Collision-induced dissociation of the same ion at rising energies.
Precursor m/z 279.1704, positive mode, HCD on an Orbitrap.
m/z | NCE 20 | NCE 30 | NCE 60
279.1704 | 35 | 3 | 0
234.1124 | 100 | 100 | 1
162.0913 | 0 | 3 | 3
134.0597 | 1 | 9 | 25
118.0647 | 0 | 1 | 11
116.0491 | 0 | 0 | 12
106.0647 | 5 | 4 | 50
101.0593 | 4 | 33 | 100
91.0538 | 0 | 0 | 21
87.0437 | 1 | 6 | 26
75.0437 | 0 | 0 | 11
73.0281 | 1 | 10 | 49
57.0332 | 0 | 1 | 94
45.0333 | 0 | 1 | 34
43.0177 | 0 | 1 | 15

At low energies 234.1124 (C13H16NO3+) dominates the spectrum; 101.0593 (C5H9O2+) does so at high energies.
- Determine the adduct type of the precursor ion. [M+H]+
- Main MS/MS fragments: 234.1124 C13H16NO3+; 134.0597 C8H8NO+; 118.0647 C8H8N+; 116.0491 C8H6N+; 106.0647 C7H8N+; 101.0593 C5H9O2+; 91.0538 C7H7+; 87.0437 C4H7O2+
- Composition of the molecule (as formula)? C15H22N2O3
- Can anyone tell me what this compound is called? rac-(2R,3R)-N-{2-[(ethylamino)methyl]phenyl}-3-methyl-1,4-dioxane-2-carboxamide
- Inferred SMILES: CCNCc1ccccc1NC(=O)C1OCCOC1C
